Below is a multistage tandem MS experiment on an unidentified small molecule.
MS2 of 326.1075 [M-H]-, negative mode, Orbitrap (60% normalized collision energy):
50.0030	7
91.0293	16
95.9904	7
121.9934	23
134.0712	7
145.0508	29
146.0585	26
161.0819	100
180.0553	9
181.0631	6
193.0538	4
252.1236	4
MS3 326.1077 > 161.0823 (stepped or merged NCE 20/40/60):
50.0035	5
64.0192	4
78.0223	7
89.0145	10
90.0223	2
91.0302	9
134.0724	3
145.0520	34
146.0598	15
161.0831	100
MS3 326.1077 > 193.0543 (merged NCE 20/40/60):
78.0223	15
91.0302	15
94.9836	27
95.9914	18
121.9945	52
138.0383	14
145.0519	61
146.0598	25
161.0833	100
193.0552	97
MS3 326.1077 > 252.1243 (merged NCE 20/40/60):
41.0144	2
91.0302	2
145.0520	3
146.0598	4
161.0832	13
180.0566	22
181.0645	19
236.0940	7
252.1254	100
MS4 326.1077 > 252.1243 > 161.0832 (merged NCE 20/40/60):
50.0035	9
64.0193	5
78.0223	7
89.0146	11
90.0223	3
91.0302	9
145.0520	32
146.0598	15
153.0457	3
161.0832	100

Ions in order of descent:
C16H16N5OS- -(C8H7NOS)-> C8H9N4-
C16H16N5OS- -(C8H7NO)-> C8H9N4S-
Determine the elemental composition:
C16H17N5OS
Q: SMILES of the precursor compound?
CC(C)c1nnc2ccc(SCC(=O)Nc3ccccc3)nn12
